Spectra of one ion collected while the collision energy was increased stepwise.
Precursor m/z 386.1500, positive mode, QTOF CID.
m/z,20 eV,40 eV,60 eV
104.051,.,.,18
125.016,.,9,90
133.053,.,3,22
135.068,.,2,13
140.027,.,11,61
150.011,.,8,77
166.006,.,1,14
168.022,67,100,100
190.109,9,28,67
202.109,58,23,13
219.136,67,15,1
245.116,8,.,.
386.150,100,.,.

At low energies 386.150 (C18H21ClN7O+) dominates the spectrum; 168.022 (C8H7ClNO+) does so at high energies.
ADDUCT: [M+H]+
FRAGMENTS: 219.136 C10H15N6+, 202.109 C10H12N5+, 190.109 C9H12N5+, 168.022 C8H7ClNO+, 166.006 C8H5ClNO+, 150.011 C8H5ClN+, 140.027 C7H7ClN+, 125.016 C7H6Cl+
FORMULA: C18H20ClN7O
SMILES: CCc1nnc(C2CN(C(=O)c3ccc(Cl)cc3NC)Cc3c[nH]nc32)[nH]1
